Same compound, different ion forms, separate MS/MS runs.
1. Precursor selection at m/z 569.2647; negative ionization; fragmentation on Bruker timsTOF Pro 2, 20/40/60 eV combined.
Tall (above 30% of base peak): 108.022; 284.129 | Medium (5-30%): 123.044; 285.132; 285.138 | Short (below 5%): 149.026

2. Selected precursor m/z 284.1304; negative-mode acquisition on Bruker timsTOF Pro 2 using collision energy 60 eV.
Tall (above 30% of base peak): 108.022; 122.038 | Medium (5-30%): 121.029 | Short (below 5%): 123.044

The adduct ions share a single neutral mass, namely 285.1360 from 569.2647 as [2M-H]-; 285.1377 from 284.1304 as [M-H]-.
What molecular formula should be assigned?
C17H19NO3
Formula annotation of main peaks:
from the [M-H]- precursor, 122.038 C7H6O2-, 121.029 C7H5O2-, 108.022 C6H4O2-
Proposed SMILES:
O=C(COc1ccc(O)cc1)NCCCc1ccccc1
